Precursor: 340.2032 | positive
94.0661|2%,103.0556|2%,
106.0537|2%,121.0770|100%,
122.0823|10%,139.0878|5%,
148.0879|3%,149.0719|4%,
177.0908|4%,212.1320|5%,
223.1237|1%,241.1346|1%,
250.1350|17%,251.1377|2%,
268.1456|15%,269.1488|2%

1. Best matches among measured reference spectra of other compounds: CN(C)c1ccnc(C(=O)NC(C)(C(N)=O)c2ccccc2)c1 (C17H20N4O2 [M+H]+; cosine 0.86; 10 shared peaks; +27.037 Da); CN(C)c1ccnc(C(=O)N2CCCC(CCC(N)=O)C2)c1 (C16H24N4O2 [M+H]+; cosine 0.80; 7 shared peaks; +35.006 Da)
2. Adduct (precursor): [M+H]+
3. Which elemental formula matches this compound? C20H25N3O2
4. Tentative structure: CN(C)c1ccnc(C(=O)N2CC(c3ccccc3)OCC2(C)C)c1
5. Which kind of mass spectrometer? Bruker timsTOF Pro 2
6. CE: 40 eV
7. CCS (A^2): 181.1
